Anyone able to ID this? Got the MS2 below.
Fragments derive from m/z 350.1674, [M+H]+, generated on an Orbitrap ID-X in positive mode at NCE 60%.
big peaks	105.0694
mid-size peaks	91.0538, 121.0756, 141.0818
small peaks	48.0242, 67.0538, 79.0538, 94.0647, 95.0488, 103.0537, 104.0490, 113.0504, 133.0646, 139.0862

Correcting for [M+H]+, the parent compound comes out at 350.1674 - 1.0073 = 349.1601 Da.
25 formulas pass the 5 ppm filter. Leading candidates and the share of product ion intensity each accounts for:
C18H21F2N3O2 -0.2 ppm, 100%
C21H20FN3O +3.1 ppm, 100%
C15H22F3N3O3 -3.4 ppm, 100%
C11H18F3N9O +4.2 ppm, 100%
No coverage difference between C18H21F2N3O2 and C21H20FN3O was observed; formula = C18H21F2N3O2 (-0.2 ppm, RDBE 9).
Assign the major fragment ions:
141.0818 C7H10FN2+, loss of C11H12FNO2
121.0756 C7H9N2+, loss of C11H13F2NO2
105.0694 C8H9+, loss of C10H13F2N3O2
103.0537 C8H7+, loss of C10H15F2N3O2
91.0538 C7H7+, loss of C11H15F2N3O2; benzyl/tropylium
79.0538 C6H7+, loss of C12H15F2N3O2
Product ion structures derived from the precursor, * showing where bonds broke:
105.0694 *CCc1ccccc1
103.0537 *CCc1ccccc1
91.0538 *Cc1ccccc1
79.0538 *c1ccccc1
Formula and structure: C18H21F2N3O2; O=C(CCc1ccccc1)NCc1nc(C2CCC(F)(F)CC2)no1
